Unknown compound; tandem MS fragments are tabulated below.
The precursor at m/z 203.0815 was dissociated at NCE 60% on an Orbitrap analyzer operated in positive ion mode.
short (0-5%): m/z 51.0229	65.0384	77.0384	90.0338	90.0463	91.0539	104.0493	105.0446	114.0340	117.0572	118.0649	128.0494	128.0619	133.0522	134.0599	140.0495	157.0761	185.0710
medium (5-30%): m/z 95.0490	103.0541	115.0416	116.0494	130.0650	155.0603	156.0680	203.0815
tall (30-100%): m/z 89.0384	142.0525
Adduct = [M+H]+
Neutral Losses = H2O (water) to 185.0710
Formula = C11H10N2O2
Smiles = Cc1cc(C(=O)O)nn1-c1ccccc1
